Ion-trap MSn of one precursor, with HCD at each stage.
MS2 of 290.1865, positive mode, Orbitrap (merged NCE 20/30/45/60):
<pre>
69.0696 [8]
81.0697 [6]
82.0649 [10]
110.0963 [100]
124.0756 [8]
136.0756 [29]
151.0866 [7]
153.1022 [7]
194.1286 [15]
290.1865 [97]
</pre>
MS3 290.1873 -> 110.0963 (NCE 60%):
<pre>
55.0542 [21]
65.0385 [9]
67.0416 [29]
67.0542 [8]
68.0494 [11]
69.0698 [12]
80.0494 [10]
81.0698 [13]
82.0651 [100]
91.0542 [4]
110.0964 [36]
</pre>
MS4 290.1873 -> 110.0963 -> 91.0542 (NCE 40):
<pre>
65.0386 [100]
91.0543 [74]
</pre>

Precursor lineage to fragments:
C16H24N3O2+ -(C9H12N2O2)-> C7H12N+ -(H5N)-> C7H7+
1. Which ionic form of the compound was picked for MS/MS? [M+H]+
2. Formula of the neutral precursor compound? C16H23N3O2
3. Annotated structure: O(C)c1cc(CCNC(=O)C23CCCC2NCC3)ccn1
